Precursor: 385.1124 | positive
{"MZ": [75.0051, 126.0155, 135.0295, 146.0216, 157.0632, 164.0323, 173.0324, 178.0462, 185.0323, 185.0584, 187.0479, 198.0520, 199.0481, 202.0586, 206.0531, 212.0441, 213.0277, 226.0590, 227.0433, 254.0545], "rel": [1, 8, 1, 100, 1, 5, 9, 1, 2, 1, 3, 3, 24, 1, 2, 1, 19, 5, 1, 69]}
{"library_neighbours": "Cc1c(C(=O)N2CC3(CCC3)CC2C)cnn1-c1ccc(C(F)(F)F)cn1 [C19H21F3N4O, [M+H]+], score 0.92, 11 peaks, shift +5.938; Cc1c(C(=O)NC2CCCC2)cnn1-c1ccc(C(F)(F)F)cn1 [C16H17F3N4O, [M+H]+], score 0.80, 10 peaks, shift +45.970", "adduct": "[M+H]+", "formula": "C16H15F3N4O4", "precursor_ion": "C16H16F3N4O4+", "rdbe": "10", "smiles": "Cc1c(C(=O)N2CCOC(C(=O)O)C2)cnn1-c1ccc(C(F)(F)F)cn1", "name": "4-{5-methyl-1-[5-(trifluoromethyl)pyridin-2-yl]-1H-pyrazole-4-carbonyl}morpholine-2-carboxylic acid", "instrument": "Bruker timsTOF Pro 2", "collision_energy": "60 eV", "ccs": "184.4"}
